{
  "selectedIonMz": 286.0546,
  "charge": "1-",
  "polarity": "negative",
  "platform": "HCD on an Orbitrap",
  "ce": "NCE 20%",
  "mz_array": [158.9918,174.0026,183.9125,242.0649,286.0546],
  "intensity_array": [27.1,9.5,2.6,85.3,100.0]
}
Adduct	[M-H]-
Formula	C12H14FNO4S
Fragments	242.0649 C11H13FNO2S-; 174.0026 C6H5FNO2S-; 158.9918 C6H4FO2S-
Neutral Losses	CO2 (carbon dioxide) to 242.0649
Smiles	O=C(O)C1CCN(S(=O)(=O)c2ccc(F)cc2)CC1
